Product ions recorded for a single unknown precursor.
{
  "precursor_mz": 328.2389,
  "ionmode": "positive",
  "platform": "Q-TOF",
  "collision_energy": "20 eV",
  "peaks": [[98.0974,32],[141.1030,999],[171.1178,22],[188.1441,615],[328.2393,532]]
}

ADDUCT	[M+H]+
FORMULA	C20H29N3O
SMILES	CN1CCCC(NC(=O)N2C3CCC2CC(c2ccccc2)C3)C1
NAME	(1R,3R,5S)-N-(1-methylpiperidin-3-yl)-3-phenyl-8-azabicyclo[3.2.1]octane-8-carboxamide
